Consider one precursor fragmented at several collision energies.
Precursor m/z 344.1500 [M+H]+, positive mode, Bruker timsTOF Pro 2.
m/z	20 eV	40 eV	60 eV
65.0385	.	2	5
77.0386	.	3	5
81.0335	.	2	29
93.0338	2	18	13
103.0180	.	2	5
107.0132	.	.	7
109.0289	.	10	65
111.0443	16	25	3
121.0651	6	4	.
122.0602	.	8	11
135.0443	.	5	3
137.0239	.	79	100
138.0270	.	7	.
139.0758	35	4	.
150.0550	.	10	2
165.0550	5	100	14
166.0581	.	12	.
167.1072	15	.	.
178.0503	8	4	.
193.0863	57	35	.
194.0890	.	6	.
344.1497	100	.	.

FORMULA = C19H21NO5
SMILES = CCOc1ccc(C(=O)Nc2ccc(C(=O)OC)cc2)cc1OCC
